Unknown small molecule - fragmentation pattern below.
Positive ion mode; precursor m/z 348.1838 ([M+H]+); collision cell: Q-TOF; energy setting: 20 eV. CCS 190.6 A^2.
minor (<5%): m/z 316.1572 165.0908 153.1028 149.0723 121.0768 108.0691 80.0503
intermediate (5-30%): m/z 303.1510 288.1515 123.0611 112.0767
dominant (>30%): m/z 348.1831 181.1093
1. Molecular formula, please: C17H22FN5O2
2. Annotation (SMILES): C(C(=O)NCc1ccc(C)c(F)c1)N1CC(OC)C(c2c[nH]nn2)C1
